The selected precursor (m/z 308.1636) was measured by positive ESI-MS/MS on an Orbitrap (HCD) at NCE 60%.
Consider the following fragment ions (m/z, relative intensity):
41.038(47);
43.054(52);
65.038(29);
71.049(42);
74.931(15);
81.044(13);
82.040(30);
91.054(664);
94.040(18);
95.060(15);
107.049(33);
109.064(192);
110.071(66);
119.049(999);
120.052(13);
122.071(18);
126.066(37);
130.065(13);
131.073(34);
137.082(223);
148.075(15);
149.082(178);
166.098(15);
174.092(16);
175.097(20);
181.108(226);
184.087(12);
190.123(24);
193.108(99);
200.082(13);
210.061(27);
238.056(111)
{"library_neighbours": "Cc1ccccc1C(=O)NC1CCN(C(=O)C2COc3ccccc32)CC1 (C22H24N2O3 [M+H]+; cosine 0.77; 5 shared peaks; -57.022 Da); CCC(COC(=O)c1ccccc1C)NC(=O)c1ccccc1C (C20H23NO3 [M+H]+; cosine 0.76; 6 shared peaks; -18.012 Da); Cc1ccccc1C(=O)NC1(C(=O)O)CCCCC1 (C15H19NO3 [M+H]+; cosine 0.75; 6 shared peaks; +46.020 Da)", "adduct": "[M+H]+", "candidate_formulas": "C15H21F4NO (+1.3 ppm), C10H19F2N7O2 (-1.6 ppm), C20H21NO2 (-2.9 ppm), C14H26ClNO4 (+4.2 ppm); 12 CHNOPSFCl formulas within 5 ppm", "formula": "C20H21NO2", "precursor_ion": "C20H22NO2+", "fragments": "131.073 C9H9N+; 119.049 C8H7O+; 109.064 C7H9O+; 107.049 C7H7O+; 91.054 C7H7+; 43.054 C3H7+; 41.038 C3H5+", "smiles": "CC1=CC(C)(C)Nc2ccc(OC(=O)c3cccc(C)c3)cc21"}
